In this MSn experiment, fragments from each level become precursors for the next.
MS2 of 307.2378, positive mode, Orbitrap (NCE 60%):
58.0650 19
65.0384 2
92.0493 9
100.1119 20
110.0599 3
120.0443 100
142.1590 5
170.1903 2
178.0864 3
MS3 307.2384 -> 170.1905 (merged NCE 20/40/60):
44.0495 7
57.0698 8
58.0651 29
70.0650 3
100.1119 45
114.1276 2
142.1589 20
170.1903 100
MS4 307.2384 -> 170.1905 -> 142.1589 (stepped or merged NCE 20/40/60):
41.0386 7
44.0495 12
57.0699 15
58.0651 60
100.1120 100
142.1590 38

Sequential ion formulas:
C18H31N2O2+ -(C7H7NO2)-> C11H24N+ -(C2H4)-> C9H20N+
Adduct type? [M+H]+. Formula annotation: C18H30N2O2. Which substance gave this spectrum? butacaine. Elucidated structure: CCCCN(CCCC)CCCOC(=O)c1ccc(N)cc1.
